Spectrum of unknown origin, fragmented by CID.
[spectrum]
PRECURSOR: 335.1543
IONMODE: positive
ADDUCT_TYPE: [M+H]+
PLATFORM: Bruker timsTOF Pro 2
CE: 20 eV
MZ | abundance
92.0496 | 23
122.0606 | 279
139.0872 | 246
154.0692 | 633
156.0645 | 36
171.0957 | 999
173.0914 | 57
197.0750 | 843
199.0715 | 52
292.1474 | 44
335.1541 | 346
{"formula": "C16H22N4O2S", "smiles": "COc1ncccc1CNC(=O)NCc1csc(C(C)(C)C)n1", "name": "3-[(2-tert-butyl-1,3-thiazol-4-yl)methyl]-1-[(2-methoxypyridin-3-yl)methyl]urea"}
